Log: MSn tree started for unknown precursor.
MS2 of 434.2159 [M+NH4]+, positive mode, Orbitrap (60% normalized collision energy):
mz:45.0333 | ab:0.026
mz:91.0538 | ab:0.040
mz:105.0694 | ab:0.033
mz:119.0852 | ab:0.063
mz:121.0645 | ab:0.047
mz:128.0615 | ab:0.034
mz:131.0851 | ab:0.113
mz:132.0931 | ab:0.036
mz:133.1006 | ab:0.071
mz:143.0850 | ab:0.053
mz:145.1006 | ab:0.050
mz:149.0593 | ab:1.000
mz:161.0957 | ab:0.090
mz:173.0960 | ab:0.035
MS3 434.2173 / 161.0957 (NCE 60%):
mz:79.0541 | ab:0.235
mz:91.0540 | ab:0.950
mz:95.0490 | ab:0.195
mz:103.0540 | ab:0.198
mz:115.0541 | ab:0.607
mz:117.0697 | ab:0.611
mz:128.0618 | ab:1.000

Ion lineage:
C23H32NO7+, minus C12H19NO6 gives C11H13O+
formula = C23H28O7
smiles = CCc1ccc(C2OC(CO)C(O)C(O)C2O)cc1Cc1ccc2c(c1)OCCO2
name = Licogliflozin
